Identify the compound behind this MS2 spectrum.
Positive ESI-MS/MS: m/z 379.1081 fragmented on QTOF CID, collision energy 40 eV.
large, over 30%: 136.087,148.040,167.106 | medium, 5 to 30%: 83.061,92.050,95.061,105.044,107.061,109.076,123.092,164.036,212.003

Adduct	[M+H]+
Neutral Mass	378.0998
Precursor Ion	C16H19N4O5S+
Fragments	212.003 C8H6NO4S+, 148.040 C8H6NO2+, 136.087 C7H10N3+, 123.092 C7H11N2+, 109.076 C6H9N2+, 107.061 C6H7N2+, 95.061 C5H7N2+, 92.050 C6H6N+
Formula	C16H18N4O5S
Rdbe	10
Groups	lactam; sulfonamide; benzene ring; morpholine; pyrazole
Smiles	Cn1cc(C2CN(S(=O)(=O)c3ccc4c(c3)NC(=O)CO4)CCO2)cn1
